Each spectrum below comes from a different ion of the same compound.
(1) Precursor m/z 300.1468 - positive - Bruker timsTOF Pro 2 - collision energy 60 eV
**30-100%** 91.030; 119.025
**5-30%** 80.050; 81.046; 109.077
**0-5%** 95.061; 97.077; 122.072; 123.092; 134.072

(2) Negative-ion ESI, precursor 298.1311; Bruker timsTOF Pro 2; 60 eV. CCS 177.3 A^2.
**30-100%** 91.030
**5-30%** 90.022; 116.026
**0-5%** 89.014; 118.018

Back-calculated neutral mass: 299.1395 from 300.1468 as [M+H]+, 299.1384 from 298.1311 as [M-H]-.
Question: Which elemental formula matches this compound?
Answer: C15H17N5O2
Question: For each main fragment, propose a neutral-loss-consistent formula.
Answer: from the [M-H]- precursor, 116.026 C6H2N3-, 91.030 C5H3N2-, 90.022 C5H2N2-
Question: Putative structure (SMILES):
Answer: C1COC(c2cnn(CC)c2)C1NC(=O)c1c[nH]c(C#N)c1
